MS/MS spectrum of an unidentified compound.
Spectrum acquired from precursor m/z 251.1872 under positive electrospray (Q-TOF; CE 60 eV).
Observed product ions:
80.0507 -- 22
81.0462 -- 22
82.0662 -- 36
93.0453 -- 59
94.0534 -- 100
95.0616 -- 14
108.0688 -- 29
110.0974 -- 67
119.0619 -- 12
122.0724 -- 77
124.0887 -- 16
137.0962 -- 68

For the [M+H]+ case the neutral comes to 251.1872 - 1.0073 = 250.1799 Da.
5 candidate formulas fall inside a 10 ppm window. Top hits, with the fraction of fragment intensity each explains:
C13H22N4O +2.2 ppm, 100%
C10H23FN4O2 -2.3 ppm, 14%
C11H27N2O2P -4.4 ppm, 7%
C12H26O5 +7.6 ppm, 0%
C13H22N4O accounts for the largest share of fragment intensity and is selected (+2.2 ppm, RDBE 5).
Formulas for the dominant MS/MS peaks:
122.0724 C6H8N3+, loss of C7H15NO
110.0974 C7H12N+, loss of C6H11N3O
94.0534 C5H6N2+, loss of C8H17N2O
93.0453 C5H5N2+, loss of C8H18N2O
82.0662 C5H8N+, loss of C8H15N3O
81.0462 C4H5N2+, loss of C9H18N2O
80.0507 C5H6N+, loss of C8H17N3O
Cleaved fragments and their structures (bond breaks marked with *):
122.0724 *c1ccnc(N(C)C)n1
110.0974 *CN1CCC(*)(C)CC1
94.0534 *Cc1ccnc(*)n1
93.0453 *Cc1ccnc(*)n1
In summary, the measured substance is c1cc(CN2CCC(C)(O)CC2)nc(N(C)C)n1, of composition C13H22N4O.
